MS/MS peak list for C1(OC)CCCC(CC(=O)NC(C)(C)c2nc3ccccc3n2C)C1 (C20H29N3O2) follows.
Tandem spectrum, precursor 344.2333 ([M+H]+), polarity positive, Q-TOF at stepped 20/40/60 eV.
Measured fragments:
SMALL | 155.1079 [C9H15O2+],158.0849 [C10H10N2+]
MEDIUM | 81.0706 [C6H9+],95.0862 [C7H11+],133.0771 [C8H9N2+],190.1351 [C11H16N3+]
LARGE | 173.1085 [C11H13N2+],344.2338 [C20H30N3O2+]
